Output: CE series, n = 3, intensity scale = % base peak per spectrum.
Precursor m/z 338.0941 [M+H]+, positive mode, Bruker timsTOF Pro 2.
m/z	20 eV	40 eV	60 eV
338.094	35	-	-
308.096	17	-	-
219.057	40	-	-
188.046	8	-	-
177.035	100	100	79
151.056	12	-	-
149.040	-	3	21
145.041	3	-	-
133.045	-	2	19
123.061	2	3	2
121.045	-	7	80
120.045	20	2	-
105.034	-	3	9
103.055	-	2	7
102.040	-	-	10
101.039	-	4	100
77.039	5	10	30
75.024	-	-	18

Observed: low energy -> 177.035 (C10H6FO2+) base peak; high energy -> 101.039 (C8H5+) base peak.
{"fragments": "177.035 C10H6FO2+; 151.056 C9H8FO+; 149.040 C9H6FO+; 133.045 C9H6F+; 121.045 C8H6F+; 101.039 C8H5+", "formula": "C18H12FN3O3", "smiles": "Cc1c(C(=O)Nc2nonc2-c2ccccc2)oc2ccc(F)cc12"}
